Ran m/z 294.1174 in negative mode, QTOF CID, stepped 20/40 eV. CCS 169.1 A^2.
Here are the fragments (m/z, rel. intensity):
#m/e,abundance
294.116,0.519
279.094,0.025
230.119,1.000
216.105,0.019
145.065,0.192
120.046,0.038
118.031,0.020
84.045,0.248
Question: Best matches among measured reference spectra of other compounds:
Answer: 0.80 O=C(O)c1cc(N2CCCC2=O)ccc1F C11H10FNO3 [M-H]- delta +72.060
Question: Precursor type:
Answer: [M-H]-
Question: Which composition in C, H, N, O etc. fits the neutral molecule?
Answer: C15H21NO3S
Question: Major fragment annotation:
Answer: 230.119 C14H16NO2-, 145.065 C10H9O-, 120.046 C7H6NO-, 84.045 C4H6NO-
Question: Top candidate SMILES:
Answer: CC(CS(C)=O)C(=O)NC1CCCOc2ccccc21
Question: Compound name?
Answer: 3-methanesulfinyl-2-methyl-N-(2,3,4,5-tetrahydro-1-benzoxepin-5-yl)propanamide
